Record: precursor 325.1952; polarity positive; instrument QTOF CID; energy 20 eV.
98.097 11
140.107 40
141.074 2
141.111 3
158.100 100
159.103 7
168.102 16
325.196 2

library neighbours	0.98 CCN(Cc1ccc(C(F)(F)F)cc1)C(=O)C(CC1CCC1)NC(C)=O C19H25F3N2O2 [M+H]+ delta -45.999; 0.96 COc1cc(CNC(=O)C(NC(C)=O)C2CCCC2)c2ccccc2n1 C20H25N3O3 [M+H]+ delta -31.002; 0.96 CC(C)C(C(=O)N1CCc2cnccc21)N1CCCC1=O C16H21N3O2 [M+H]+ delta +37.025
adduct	[M+H]+
formula	C17H28N2O2S
fragments	168.102 C9H14NO2+, 158.100 C8H16NS+, 140.107 C8H14NO+, 98.097 C6H12N+
smiles	C12CCCCC1SCCN2C(=O)C(CC1CCC1)NC(C)=O
